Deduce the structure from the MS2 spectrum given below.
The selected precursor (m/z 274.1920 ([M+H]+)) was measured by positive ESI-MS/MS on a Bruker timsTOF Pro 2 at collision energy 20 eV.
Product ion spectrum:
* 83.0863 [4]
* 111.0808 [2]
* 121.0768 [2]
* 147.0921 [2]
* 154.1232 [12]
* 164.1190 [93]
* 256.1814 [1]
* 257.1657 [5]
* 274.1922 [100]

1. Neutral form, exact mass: 273.1841
2. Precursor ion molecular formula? C16H24N3O+
3. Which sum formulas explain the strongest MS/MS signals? 257.1657 C16H21N2O+; 164.1190 C9H14N3+; 154.1232 C9H16NO+
4. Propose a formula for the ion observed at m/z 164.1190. C9H14N3+
5. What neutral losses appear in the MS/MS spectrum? H3N (ammonia) to 257.1657
6. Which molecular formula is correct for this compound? C16H23N3O
7. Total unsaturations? 7
8. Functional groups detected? amide, secondary amine, pyridine, piperazine
9. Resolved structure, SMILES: CC1(C)CC(C(=O)N2CCNC(c3cccnc3)C2)C1
